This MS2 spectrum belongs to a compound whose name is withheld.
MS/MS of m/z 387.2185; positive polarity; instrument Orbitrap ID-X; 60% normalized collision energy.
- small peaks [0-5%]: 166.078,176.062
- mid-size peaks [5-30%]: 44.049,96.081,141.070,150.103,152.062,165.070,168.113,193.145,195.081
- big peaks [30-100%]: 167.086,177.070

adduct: [M+H]+
formula: C24H26N4O
groups: amide; benzene ring
smiles: O=C(C1CC1c1ccc2ccccc2c1)N1CCn2c(nnc2C2CCCC2)C1
name: 3-cyclopentyl-7-[2-(naphthalen-2-yl)cyclopropanecarbonyl]-5H,6H,7H,8H-[1,2,4]triazolo[4,3-a]pyrazine
